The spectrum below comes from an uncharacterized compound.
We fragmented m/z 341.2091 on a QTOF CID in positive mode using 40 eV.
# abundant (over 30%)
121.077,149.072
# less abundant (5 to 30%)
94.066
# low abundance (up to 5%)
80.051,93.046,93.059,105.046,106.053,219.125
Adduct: [M+H]+
Formula: C18H24N6O
Smiles: Cc1ccc(N2CCCN(C(=O)c3cnn(C)c3C3CC3)CC2)nn1
